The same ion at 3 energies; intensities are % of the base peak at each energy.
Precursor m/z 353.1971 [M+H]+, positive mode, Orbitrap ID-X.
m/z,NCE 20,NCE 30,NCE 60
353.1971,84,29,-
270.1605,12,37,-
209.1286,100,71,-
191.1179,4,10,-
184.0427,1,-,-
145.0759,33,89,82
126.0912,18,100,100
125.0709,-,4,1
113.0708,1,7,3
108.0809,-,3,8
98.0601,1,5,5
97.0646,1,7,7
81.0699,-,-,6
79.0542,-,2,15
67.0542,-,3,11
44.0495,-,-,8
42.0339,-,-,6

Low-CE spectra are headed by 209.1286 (C11H17N2O2+); high-CE spectra are headed by 126.0912 (C7H12NO+).
FRAGMENTS	270.1605 C16H20N3O+, 209.1286 C11H17N2O2+, 145.0759 C9H9N2+, 126.0912 C7H12NO+, 79.0542 C6H7+, 67.0542 C5H7+
FORMULA	C20H24N4O2
SMILES	Cc1cc(CNC2CC(Cn3ccnc3-c3ccccc3)CC2O)no1
NAME	rac-(1R,2R)-2-{[(5-methyl-1,2-oxazol-3-yl)methyl]amino}-4-[(2-phenyl-1H-imidazol-1-yl)methyl]cyclopentan-1-ol
